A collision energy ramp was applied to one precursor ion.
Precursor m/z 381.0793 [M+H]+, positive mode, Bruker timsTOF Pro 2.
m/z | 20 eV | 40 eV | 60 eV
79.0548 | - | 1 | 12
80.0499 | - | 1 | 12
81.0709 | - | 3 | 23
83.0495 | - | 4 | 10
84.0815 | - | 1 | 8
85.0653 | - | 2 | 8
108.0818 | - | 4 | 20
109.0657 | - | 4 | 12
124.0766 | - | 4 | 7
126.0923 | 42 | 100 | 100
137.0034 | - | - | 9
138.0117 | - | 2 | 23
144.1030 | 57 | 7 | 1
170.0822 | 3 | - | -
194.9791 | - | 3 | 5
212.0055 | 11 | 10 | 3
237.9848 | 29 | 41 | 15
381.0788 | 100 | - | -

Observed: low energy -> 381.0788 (C16H18ClN4O3S+) base peak; high energy -> 126.0923 (C7H12NO+) base peak.
Based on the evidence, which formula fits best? C16H17ClN4O3S
SMILES: O=C(O)CC1CCCN(C(=O)Nc2nnc(-c3cccc(Cl)c3)s2)C1
